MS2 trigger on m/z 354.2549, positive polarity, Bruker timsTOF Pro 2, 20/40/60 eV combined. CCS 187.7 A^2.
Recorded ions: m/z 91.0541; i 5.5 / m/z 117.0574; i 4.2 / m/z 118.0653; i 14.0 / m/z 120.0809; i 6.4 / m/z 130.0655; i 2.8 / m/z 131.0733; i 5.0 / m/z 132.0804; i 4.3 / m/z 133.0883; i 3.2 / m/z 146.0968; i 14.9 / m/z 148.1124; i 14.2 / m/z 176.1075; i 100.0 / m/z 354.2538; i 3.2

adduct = [M+H]+
formula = C22H31N3O
smiles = C1COCCN1c1ccccc1CNCC(Nc1ccccc1)C(C)C
name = N-[3-methyl-1-({[2-(morpholin-4-yl)phenyl]methyl}amino)butan-2-yl]aniline
